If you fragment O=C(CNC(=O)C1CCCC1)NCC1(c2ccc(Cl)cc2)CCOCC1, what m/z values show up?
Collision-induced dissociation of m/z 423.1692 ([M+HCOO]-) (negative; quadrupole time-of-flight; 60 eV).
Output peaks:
129.068 5 C5H9N2O2-
129.071 22 C10H9-
159.081 100 C11H11O-
165.046 3
181.100 5
195.059 59 C11H12ClO-
377.166 2 C20H26ClN2O3-
